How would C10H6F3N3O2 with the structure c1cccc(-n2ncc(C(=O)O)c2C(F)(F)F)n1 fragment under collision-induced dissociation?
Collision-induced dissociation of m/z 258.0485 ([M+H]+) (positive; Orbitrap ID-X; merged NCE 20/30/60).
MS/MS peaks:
258.0482 293 C10H7F3N3O2+
238.0420 585 C10H6F2N3O2+
218.0359 656 C10H5FN3O2+
190.0410 238 C9H5FN3O+
172.0505 31 C9H6N3O+
145.0397 94
96.0445 999
78.0339 220 C5H4N+
51.0230 76
